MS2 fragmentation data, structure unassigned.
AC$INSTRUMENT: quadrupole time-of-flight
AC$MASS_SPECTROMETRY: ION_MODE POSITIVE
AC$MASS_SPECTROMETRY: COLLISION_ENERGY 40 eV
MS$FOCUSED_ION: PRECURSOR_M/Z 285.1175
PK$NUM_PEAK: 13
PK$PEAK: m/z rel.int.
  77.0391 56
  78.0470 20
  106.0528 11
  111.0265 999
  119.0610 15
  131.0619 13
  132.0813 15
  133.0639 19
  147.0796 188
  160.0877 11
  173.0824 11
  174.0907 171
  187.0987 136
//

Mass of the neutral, [M+H]+ basis: 285.1175 - 1.0073 = 284.1102 Da
Candidates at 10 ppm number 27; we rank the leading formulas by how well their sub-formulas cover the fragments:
C12H17FN4OS -1.7 ppm, 100%
C15H16N4S +2.3 ppm, 100%
C14H18ClFN2O +3.7 ppm, 100%
C14H21ClN2S -4.1 ppm, 100%
C12H14F2N4O2 +6.1 ppm, 100%
Coverage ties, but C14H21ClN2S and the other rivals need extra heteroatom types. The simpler C15H16N4S is right (+2.3 ppm; RDBE 10).
Peak-by-peak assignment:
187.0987 C10H11N4+, loss of C5H6S
174.0907 C9H10N4+, loss of C6H7S
111.0265 C6H7S+, loss of C9H10N4
77.0391 C6H5+, loss of C9H12N4S; phenyl
Substructure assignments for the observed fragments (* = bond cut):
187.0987 *CNc1cccc(-c2n[nH]c(C)n2)c1
174.0907 *Nc1cccc(-c2n[nH]c(C)n2)c1
111.0265 *Cc1ccc(C)s1
77.0391 *c1cccc(*)c1
Assigned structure Cc1nc(-c2cccc(NCc3ccc(C)s3)c2)n[nH]1; molecular formula C15H16N4S.
